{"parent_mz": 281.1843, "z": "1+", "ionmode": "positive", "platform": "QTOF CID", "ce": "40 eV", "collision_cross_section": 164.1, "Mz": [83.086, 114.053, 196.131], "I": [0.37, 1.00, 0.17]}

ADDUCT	[M+H]+
NEUTRAL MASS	280.1762
FRAGMENTS	196.131 C9H17F3N+; 114.053 C3H7F3N+; 83.086 C6H11+
FORMULA	C13H23F3N2O
SMILES	C(=O)(C(N)CC)N(CCC(F)(F)F)C1CCCCC1
